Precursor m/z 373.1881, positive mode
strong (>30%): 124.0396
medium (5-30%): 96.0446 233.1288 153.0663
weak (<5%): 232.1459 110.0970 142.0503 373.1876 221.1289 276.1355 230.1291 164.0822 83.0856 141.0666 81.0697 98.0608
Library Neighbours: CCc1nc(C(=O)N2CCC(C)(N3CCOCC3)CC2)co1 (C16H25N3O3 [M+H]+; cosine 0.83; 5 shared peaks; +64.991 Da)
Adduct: [M+H]+
Candidate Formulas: C16H33FO4S2 (+1.1 ppm), C18H32Cl2F2O (+2.7 ppm), C19H24N4O4 (+2.9 ppm), C17H26F2N4OS (+3.5 ppm); 70 CHNOPSFCl formulas within 10 ppm
Formula: C19H24N4O4
Smiles: C(C)c1nc(C(=O)N2CCCC3CN(C(=O)c4coc(CC)n4)CC32)co1
Instrument: Bruker timsTOF Pro 2
Collision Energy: 40 eV
Ccs: 191.0
